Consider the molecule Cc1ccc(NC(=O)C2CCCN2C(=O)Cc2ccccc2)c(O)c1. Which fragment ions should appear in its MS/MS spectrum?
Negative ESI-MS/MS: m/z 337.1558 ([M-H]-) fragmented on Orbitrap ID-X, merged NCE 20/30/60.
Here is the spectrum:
219.1136	1.00 (C12H15N2O2-),
122.0611	0.78 (C7H8NO-),
132.0455	0.19 (C8H6NO-),
337.1558	0.03 (C20H21N2O3-)
